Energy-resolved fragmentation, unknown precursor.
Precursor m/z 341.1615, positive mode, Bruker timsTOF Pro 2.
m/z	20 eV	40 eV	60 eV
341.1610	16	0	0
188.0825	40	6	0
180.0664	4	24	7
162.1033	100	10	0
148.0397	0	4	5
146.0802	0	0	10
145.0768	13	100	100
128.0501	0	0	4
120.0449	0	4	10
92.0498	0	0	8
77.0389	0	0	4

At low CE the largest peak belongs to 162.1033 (C9H12N3+); by high CE, 145.0768 (C9H9N2+) is largest.
How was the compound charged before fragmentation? [M+H]+. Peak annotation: 188.0825 C10H10N3O+; 180.0664 C9H10NO3+; 162.1033 C9H12N3+; 145.0768 C9H9N2+; 120.0449 C7H6NO+. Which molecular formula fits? C18H20N4O3. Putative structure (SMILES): COC(=O)c1c(C)[nH]c(C(=O)NCc2nc3ccccc3n2C)c1C.
